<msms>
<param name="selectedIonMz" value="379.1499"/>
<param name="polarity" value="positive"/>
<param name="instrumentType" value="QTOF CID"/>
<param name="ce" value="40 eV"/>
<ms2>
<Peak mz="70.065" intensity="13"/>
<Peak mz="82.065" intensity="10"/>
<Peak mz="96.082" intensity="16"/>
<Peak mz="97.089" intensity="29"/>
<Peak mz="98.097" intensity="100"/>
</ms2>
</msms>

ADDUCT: [M+H]+
FORMULA: C19H23FN2O3S
SMILES: c1(OC)ccc(S(=O)(=O)N(c2ccccc2)C2CCN(C)CC2)cc1F
